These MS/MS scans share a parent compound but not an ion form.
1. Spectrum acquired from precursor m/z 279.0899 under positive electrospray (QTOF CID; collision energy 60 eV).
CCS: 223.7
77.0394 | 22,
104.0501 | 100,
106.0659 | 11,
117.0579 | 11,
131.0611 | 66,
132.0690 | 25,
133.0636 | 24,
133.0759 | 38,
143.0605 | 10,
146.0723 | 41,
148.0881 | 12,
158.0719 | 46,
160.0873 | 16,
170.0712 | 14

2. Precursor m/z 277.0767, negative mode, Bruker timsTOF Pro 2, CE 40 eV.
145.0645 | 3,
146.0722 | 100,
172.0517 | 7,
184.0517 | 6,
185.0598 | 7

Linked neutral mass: 278.0826 from 279.0899 as [M+H]+; 278.0840 from 277.0767 as [M-H]-
- Based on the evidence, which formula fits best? C12H14N4O2S
- What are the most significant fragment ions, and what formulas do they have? from the [M+H]+ precursor, 158.0719 C9H8N3+; 146.0723 C8H8N3+; 133.0759 C8H9N2+; 132.0690 C8H8N2+; 131.0611 C8H7N2+
- Name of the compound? 2-({[(4-methyl-1H-indazol-7-yl)carbamoyl]methyl}sulfanyl)acetamide
- Give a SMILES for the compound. Cc1ccc(NC(=O)CSCC(N)=O)c2[nH]ncc12
